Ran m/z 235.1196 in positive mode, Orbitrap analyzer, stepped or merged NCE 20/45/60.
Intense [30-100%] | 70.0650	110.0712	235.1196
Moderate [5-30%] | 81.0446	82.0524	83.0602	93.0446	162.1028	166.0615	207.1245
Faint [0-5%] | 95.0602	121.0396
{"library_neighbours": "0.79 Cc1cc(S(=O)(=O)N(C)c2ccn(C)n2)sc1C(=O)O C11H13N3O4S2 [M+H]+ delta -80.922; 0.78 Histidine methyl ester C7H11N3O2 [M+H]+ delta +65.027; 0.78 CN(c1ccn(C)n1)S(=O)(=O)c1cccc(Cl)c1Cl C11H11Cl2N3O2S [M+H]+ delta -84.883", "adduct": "[M+H]+", "neutral_mass": "234.1117", "formula": "C11H14N4O2", "class": "Amino acids, peptides, and analogues", "name": "Cyclo(his-pro)", "smiles": "O=C1NC(Cc2cnc[nH]2)C(=O)N2CCCC12"}
